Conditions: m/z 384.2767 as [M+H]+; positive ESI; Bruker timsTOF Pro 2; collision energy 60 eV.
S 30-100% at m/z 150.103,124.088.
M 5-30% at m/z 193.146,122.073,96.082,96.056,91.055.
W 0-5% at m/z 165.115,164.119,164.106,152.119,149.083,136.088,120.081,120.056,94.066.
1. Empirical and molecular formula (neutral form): C22H33N5O
2. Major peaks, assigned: 193.146 C10H17N4+; 150.103 C8H12N3+; 124.088 C6H10N3+; 96.082 C6H10N+; 96.056 C4H6N3+
3. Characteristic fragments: 91.055 = benzyl/tropylium
4. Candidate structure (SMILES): O=C(CN1CCCC(c2nncn2CC)C1)N(Cc1ccccc1)C(C)(C)C
